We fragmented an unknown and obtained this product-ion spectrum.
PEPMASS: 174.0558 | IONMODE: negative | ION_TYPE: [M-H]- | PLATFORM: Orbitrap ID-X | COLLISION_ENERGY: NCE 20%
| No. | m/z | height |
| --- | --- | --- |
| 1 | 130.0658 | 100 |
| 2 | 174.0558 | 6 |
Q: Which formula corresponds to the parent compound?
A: C10H9NO2
Q: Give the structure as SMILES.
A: Cc1ccc2cc(C(=O)O)[nH]c2c1
